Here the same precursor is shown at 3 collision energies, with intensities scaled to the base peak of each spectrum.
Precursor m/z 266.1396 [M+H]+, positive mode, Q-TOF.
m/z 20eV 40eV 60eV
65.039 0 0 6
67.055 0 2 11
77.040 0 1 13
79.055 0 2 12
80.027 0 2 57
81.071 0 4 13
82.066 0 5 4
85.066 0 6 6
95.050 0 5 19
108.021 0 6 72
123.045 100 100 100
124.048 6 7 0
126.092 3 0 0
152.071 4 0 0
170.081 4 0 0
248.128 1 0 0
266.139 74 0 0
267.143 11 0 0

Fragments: 123.045 C7H7O2+; 108.021 C6H4O2+; 95.050 C6H7O+; 81.071 C6H9+; 80.027 C5H4O+; 79.055 C6H7+; 77.040 C6H5+; 67.055 C5H7+
Formula: C14H19NO4
Smiles: CCc1occc1C(=O)N1CCC(CC(=O)O)CC1
